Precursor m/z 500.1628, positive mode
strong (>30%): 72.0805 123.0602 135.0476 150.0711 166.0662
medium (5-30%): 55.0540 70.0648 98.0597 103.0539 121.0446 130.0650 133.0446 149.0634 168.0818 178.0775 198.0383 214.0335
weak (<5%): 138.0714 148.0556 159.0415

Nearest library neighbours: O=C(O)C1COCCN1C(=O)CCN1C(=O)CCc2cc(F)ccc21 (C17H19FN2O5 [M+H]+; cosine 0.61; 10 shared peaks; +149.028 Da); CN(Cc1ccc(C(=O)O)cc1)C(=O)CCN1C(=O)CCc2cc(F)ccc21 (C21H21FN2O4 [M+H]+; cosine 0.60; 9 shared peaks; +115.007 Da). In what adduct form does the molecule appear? [M+H]+. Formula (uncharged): C23H25F4N3O3S. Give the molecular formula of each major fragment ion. 150.0711 C9H9FN+, 123.0602 C8H8F+, 72.0805 C4H10N+. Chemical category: Carboxylic acids and derivatives / Amino acids, peptides, and analogues. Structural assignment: O=C(C(Cc1cccc(C(F)(F)F)c1)NS(=O)(=O)c1cc(F)c2c(c1)CCNC2)N1CCCC1. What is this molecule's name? PFI-2. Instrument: Orbitrap ID-X. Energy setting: NCE 60%.
